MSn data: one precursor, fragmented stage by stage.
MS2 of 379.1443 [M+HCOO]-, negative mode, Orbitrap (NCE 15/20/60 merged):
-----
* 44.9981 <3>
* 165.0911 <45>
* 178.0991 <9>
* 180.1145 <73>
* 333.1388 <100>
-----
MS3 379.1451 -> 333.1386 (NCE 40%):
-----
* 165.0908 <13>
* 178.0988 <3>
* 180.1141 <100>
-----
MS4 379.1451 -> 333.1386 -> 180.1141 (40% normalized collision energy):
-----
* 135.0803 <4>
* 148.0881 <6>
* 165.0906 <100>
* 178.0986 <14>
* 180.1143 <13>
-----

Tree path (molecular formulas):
C17H23N4O4S- -(CH2O2)-> C16H21N4O2S- -(C7H7NOS)-> C9H14N3O-
Question: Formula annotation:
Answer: C16H22N4O2S
Question: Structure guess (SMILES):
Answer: CC(NC(=O)Nc1cc(C2CCCOC2)nn1C)c1cccs1
